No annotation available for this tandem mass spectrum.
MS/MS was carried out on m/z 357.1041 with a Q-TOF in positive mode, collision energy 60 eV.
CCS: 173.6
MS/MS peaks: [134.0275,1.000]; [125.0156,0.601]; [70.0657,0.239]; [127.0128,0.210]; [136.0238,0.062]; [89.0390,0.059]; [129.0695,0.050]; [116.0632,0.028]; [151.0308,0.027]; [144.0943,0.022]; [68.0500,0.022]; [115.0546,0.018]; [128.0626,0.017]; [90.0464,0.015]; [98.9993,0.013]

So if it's [M+H]+, the molecule itself is 357.1041 - 1.0073 = 356.0968 Da.
formula_candidates=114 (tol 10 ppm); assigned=C16H21ClN2O3S; error=+1.9 ppm; rdbe=7
Assigned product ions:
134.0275 C4H8NO2S+, loss of C12H14ClNO
129.0695 C10H9+, loss of C6H13ClN2O3S
125.0156 C7H6Cl+, loss of C9H16N2O3S; chlorobenzyl
89.0390 C7H5+, loss of C9H17ClN2O3S
70.0657 C4H8N+, loss of C12H14ClNO3S; pyrrolinium (proline/pyrrolidine immonium)
Proposed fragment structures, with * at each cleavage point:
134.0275 *CN1CCCS1(=O)=O
125.0156 *Cc1ccccc1Cl
89.0390 *Cc1ccccc1*
70.0657 *C1CCCN1*
This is 2-(2-{2-[(2-chlorophenyl)methyl]pyrrolidin-1-yl}-2-oxoethyl)-1lambda6,2-thiazolidine-1,1-dione (C16H21ClN2O3S): O=C(CN1CCCS1(=O)=O)N1CCCC1Cc1ccccc1Cl
No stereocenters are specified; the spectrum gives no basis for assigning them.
